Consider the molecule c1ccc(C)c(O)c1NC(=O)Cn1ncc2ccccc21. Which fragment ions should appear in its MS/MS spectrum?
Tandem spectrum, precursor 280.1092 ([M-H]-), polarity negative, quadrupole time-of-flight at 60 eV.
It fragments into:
High, above 30% of base peak:
122.0610, 121.0532
Mid, 5-30%:
107.0384, 117.0453
Low, below 5%:
148.0415
CCS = 167.3
